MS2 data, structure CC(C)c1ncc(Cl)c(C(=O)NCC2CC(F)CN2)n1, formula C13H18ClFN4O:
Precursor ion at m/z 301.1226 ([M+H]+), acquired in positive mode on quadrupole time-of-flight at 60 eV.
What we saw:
**Large (above 30% of base peak)** 112.991 [C4H2ClN2+]; 102.072 [C5H9FN+]; 85.980; 82.066 [C5H8N+]
**Medium (5-30%)** 80.051; 141.022; 142.030; 155.038; 157.054; 88.056 [C4H7FN+]
**Small (below 5%)** 67.042 [C4H5N+]; 68.050 [C4H6N+]
